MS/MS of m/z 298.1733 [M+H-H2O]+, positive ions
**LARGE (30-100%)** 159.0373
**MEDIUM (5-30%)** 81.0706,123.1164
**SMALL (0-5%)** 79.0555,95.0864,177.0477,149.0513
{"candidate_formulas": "C10H21N9O3 (-0.5 ppm), C15H23F2N3O2 (+2.4 ppm), C10H26FN5O3S (+8.1 ppm); 22 CHNOPSFCl formulas within 10 ppm", "formula": "C15H23F2N3O2", "fragments": "159.0373 C6H5F2N2O+; 123.1164 C9H15+; 81.0706 C6H9+", "rdbe": "5", "groups": "amide, alcohol, pyrazole", "smiles": "Cn1nc(C(=O)NCC2(O)CCC(C)(C)CC2)cc1C(F)F", "instrument": "Bruker timsTOF Pro 2", "collision_energy": "40 eV", "ccs": "176.9"}
